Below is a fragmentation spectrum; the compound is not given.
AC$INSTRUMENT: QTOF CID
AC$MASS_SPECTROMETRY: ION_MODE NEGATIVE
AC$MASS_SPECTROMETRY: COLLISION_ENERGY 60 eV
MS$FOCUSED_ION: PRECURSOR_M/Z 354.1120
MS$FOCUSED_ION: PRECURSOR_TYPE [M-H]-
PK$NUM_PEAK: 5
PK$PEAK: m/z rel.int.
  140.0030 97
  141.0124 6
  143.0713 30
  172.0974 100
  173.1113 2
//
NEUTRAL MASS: 355.1187
PRECURSOR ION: C17H21ClNO5-
FRAGMENTS: 172.0974 C8H14NO3-, 143.0713 C7H11O3-, 141.0124 C7H6ClO-, 140.0030 C7H5ClO-
FORMULA: C17H22ClNO5
RDBE: 7
GROUPS: carboxylic acid, amide, methoxy, benzene ring, aryl chloride
SMILES: COc1ccc(Cl)cc1CC(=O)NCC(C(=O)O)C1CCOCC1
